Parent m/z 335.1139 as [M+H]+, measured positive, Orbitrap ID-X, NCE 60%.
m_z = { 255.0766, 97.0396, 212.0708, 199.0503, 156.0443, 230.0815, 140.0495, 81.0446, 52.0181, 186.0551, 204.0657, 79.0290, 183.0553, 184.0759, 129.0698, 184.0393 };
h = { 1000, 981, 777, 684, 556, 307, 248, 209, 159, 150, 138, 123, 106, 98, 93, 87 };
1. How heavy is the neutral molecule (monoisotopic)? 334.1066
2. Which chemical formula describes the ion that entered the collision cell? C18H15N4O3+
3. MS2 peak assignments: 255.0766 C14H11N2O3+; 212.0708 C13H10NO2+; 199.0503 C11H7N2O2+; 156.0443 C10H6NO+; 140.0495 C10H6N+
4. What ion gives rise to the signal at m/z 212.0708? C13H10NO2+
5. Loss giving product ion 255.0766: C4H4N2
6. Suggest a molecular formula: C18H14N4O3
7. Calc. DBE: 14
8. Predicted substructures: amide, benzene ring, pyridine
9. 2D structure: O=C(Nc1cccc(-c2ccc3c(c2)OCCO3)n1)c1cnccn1
